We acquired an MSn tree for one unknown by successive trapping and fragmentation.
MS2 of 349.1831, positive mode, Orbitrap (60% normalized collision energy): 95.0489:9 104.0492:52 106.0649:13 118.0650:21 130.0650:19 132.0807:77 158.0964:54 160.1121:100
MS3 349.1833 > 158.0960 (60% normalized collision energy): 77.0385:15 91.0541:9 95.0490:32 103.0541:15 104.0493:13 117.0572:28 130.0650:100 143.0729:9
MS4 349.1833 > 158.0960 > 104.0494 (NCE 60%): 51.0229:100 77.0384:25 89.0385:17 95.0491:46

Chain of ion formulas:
C18H23F2N4O+ -(C7H11F2N3O)-> C11H12N+ -(C4H6)-> C7H6N+
Which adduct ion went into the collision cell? [M+H]+. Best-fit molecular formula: C18H22F2N4O. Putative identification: 1-(2,2-difluoroethyl)-N-methyl-N-(1-phenylpiperidin-3-yl)-1H-pyrazole-5-carboxamide. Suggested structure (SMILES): CN(C(=O)c1ccnn1CC(F)F)C1CCCN(c2ccccc2)C1.
